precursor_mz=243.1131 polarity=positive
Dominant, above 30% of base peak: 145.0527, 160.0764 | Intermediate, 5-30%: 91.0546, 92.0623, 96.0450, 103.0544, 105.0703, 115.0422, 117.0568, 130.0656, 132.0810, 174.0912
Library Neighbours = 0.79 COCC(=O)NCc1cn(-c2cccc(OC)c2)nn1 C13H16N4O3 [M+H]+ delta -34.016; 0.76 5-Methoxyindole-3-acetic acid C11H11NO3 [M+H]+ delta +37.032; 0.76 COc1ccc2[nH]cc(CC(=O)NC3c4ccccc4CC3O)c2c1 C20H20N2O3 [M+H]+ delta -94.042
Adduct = [M+H-H2O]+
Neutral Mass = 260.1161
Formula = C14H16N2O3
Diagnostic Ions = 91.0546 = benzyl/tropylium
Smiles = CCc1ccc(O)c(NC(=O)Cc2cc(C)on2)c1
Name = N-(5-ethyl-2-hydroxyphenyl)-2-(5-methyl-1,2-oxazol-3-yl)acetamide
Instrument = Bruker timsTOF Pro 2
Collision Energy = 40 eV
Ccs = 153.4
